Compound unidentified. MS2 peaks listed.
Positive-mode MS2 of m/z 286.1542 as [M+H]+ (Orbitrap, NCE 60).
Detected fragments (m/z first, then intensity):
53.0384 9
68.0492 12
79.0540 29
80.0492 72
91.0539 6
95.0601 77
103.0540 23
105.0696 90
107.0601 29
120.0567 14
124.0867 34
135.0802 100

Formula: C16H19N3O2
Smiles: COc1cccc(C(C)C(=O)N2CCc3[nH]ncc3C2)c1
